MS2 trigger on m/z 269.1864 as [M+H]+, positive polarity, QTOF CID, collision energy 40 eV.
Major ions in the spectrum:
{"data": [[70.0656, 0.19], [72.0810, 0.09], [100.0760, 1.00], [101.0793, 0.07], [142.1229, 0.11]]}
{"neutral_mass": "268.1787", "fragments": "142.1229 C8H16NO+, 100.0760 C5H10NO+, 72.0810 C4H10N+, 70.0656 C4H8N+", "diagnostic_ions": "100.0760 = methylene-morpholinium", "formula": "C14H24N2O3", "groups": "amide; tertiary amine; morpholine", "smiles": "O1CCN(C(=O)C2CN(C)CCO2)C2CCCCC12"}
